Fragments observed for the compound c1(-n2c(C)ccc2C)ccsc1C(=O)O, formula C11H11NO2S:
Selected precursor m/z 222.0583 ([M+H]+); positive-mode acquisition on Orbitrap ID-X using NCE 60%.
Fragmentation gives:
189.024 <100.0> "C10H7NOS+"
160.022 <56.3> "C9H6NS+"
161.029 <24.2> "C9H7NS+"
91.054 <20.9>
176.053 <18.3> "C10H10NS+"
134.019 <17.3>
143.073 <12.6>
65.039 <12.1> "C5H5+"
115.054 <12.1>
117.057 <11.8>
188.016 <11.3> "C10H6NOS+"
130.065 <9.8>
